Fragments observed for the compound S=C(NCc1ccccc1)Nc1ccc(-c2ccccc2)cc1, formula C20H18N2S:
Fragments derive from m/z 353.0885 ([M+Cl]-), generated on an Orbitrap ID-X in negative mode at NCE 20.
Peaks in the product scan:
strong (>30%): 317.1118
medium (5-30%): 148.0220 168.0813
